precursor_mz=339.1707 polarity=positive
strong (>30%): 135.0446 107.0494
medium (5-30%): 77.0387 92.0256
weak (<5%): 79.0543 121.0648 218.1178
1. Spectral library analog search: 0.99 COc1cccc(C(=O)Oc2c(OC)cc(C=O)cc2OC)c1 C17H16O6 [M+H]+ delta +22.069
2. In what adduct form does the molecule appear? [M+H]+
3. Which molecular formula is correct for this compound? C20H22N2O3
4. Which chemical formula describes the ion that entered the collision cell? C20H23N2O3+
5. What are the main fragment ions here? 135.0446 C8H7O2+; 107.0494 C7H7O+; 92.0256 C6H4O+; 77.0387 C6H5+
6. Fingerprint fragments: 135.0446 = methylenedioxybenzyl or methoxybenzoyl; 77.0387 = phenyl
7. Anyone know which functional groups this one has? amide, methoxy, benzene ring, piperidine
8. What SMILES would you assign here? COc1cccc(C(=O)N2CCC(C(=O)Nc3ccccc3)CC2)c1
9. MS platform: Bruker timsTOF Pro 2
10. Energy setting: 40 eV
11. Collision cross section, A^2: 186.1
